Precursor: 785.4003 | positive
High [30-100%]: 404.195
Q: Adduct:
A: [2M+Na]+
Q: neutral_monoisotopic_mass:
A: 381.2052
Q: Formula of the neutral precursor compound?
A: C22H27N3O3
Q: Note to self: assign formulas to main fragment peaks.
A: 404.195 C22H27N3NaO3+
Q: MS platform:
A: Bruker timsTOF Pro 2
Q: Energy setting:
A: 20 eV
Q: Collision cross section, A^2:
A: 275.6
